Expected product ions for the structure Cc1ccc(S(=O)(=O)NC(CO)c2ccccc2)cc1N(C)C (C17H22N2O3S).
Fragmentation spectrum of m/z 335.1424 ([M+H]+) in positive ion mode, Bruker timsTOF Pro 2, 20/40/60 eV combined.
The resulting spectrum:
335.1435 / 100 C17H23N2O3S+;
289.1011 / 4 C15H17N2O2S+;
215.0856 / 32;
200.0620 / 69;
199.0544 / 10;
185.0390 / 18;
135.1036 / 20;
134.0970 / 17 C9H12N+;
122.0629 / 7;
121.0758 / 18;
120.0814 / 36 C8H10N+;
119.0733 / 5 C8H9N+;
103.0549 / 8 C8H7+;
93.0707 / 5 C7H9+;
91.0550 / 7 C7H7+;
77.0395 / 5 C6H5+
Ion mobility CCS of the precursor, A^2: 179.8
